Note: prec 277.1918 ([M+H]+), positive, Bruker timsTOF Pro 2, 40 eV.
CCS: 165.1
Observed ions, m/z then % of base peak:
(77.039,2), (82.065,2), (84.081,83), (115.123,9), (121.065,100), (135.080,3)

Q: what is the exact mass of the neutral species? 276.1838. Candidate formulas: C9H24N8S (+0.2 ppm), C16H24N2O2 (+2.7 ppm), C14H29O3P (-3.3 ppm), C11H25ClN6 (+5.8 ppm), C9H21FN8O (+8.3 ppm); 8 CHNOPSFCl formulas within 10 ppm. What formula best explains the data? C16H24N2O2. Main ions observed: 121.065 C8H9O+, 115.123 C6H15N2+, 84.081 C5H10N+. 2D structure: COc1ccc(CCC(=O)N(C)C2CCNCC2)cc1.
